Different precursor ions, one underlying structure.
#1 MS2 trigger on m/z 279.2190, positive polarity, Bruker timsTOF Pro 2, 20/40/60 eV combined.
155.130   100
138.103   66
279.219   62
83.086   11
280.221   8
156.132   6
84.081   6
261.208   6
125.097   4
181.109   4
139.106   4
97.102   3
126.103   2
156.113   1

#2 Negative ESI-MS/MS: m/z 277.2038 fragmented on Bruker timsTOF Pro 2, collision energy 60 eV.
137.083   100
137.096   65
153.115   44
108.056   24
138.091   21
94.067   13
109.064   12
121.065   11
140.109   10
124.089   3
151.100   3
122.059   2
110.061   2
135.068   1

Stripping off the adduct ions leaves 278.2117 from 279.2190 as [M+H]+; 278.2111 from 277.2038 as [M-H]-.
formula: C15H26N4O
fragments: from the [M-H]- precursor, 153.115 C7H13N4-; 138.091 C8H12NO-; 137.096 C9H13O-; 137.083 C6H9N4-; 108.056 C5H6N3-
smiles: CC(C)(C)c1nc(CNC(=O)CC(C)(C)C2CC2)n[nH]1
